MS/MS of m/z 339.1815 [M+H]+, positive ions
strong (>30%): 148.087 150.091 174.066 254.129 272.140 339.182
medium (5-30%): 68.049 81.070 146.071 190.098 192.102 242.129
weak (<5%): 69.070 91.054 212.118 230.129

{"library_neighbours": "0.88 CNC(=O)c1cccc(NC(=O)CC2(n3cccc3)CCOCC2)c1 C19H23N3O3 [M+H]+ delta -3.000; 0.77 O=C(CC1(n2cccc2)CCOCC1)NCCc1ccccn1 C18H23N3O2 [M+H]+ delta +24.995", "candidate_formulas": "C19H22N4O2 (-0.2 ppm), C9H20F2N10O2 (+1.0 ppm), C16H26ClF3N2 (+1.7 ppm); 19 CHNOPSFCl formulas within 5 ppm", "formula": "C19H22N4O2", "fragments": "272.140 C15H18N3O2+; 254.129 C15H16N3O+; 242.129 C14H16N3O+; 190.098 C10H12N3O+; 174.066 C9H8N3O+; 150.091 C9H12NO+; 148.087 C8H10N3+; 81.070 C6H9+", "smiles": "n1c(C)[nH]c2cc(NC(=O)CC3(n4cccc4)CCOCC3)ccc12", "name": "N-(2-methyl-1H-benzimidazol-6-yl)-2-[4-(1H-pyrrol-1-yl)tetrahydro-2H-pyran-4-yl]acetamide", "instrument": "Orbitrap ID-X", "collision_energy": "NCE 30"}
